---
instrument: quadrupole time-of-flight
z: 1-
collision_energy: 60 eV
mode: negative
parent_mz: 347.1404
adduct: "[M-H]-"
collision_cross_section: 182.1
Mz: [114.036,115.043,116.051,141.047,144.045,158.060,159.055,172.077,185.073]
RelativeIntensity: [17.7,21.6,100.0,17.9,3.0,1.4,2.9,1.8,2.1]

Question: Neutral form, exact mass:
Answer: 348.1474
Question: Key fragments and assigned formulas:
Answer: 141.047 C9H5N2-; 116.051 C8H6N-; 115.043 C8H5N-
Question: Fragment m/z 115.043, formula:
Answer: C8H5N-
Question: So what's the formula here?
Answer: C21H20N2O3
Question: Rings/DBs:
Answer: 13
Question: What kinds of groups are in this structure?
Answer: carboxylic acid; amide; benzene ring; indole; piperidine
Question: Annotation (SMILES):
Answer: O=C(c1cccc2cc[nH]c12)N1CCC(C(=O)O)(c2ccccc2)CC1
